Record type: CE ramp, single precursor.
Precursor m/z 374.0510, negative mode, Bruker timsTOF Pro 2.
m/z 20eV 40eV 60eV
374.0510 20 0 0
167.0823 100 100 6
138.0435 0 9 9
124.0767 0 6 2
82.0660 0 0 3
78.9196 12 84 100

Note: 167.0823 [C8H11N2O2-] is the top peak at low CE, replaced by 78.9196 [Br-] once the energy is high.
By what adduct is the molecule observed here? [M-H]-
Fragment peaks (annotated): 167.0823 C8H11N2O2-; 78.9196 Br-
Assigned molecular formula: C17H18BrN3O2
Translate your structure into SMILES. CNC(=O)C1(NC(=O)c2nc3ccccc3cc2Br)CCCC1
